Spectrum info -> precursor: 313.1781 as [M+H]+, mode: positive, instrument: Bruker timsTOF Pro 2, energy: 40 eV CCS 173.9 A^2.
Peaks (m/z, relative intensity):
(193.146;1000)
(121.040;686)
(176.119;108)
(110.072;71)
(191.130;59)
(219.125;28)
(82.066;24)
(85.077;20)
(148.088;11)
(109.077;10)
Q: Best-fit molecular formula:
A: C16H20N6O
Q: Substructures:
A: urea; pyridine; piperidine
Q: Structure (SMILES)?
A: O=C(Nc1cccnc1)N1CCC(c2nnc3n2CCC3)CC1
Q: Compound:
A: N-(pyridin-3-yl)-4-{5H,6H,7H-pyrrolo[2,1-c][1,2,4]triazol-3-yl}piperidine-1-carboxamide
